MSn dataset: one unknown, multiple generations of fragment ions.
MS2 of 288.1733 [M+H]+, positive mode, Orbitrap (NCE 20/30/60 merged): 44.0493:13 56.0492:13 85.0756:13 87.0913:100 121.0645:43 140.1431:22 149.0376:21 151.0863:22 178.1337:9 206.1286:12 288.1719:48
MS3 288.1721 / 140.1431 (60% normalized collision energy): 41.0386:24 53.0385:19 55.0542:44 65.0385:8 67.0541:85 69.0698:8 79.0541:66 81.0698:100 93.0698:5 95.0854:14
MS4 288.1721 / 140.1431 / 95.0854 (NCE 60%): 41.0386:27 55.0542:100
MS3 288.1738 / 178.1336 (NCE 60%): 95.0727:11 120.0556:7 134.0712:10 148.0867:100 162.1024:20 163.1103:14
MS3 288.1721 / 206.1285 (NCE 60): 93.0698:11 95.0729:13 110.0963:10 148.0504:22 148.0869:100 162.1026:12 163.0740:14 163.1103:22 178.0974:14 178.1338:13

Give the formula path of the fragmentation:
C13H26N3O2S+, minus C4H8N2O2S gives C9H18N+, minus C2H7N gives C7H11+
Formula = C13H25N3O2S
Smiles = O=S(=O)(N1CCNCC1)N1CCCCC1C1CCC1
